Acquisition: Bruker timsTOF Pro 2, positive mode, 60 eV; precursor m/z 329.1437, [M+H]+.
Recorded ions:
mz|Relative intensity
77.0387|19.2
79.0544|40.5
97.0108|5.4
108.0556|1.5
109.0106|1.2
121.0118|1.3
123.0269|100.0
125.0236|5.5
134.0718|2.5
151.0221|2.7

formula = C17H20N4OS
groups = amide; aniline nitrogen; thiophene
smiles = n1ncccc1N1CCCN(C(=O)c2sccc2C2CC2)CC1
